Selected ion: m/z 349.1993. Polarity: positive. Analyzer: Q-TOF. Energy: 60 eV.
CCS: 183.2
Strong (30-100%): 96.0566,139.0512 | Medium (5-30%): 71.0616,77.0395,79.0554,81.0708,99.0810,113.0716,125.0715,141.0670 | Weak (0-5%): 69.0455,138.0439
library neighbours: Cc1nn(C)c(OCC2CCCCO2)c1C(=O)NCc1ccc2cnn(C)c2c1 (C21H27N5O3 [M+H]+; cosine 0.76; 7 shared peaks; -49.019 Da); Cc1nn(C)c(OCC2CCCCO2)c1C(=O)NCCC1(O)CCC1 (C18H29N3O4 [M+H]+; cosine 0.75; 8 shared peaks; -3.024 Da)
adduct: [M+H]+
formula: C16H24N6O3
fragments: 141.0670 C6H9N2O2+, 139.0512 C6H7N2O2+, 113.0716 C5H9N2O+, 96.0566 C4H6N3+, 81.0708 C6H9+
smiles: Cc1nn(C)c(OCC2CCCCO2)c1C(=O)NCc1cnn(C)n1
